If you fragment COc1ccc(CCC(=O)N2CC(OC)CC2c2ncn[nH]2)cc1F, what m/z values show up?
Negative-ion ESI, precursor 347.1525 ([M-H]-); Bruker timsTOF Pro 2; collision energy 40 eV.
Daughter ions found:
{"x": [106.040, 108.055, 118.040, 133.052, 135.067, 137.040, 149.084, 167.093], "rel": [7, 12, 6, 5, 29, 15, 3, 100], "ann": ["C5H4N3-", "C5H6N3-", "C6H4N3-", "C6H5N4-", "C6H7N4-", "C8H6FO-", "C7H9N4-", "C7H11N4O-"]}
Ion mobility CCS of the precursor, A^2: 201.9
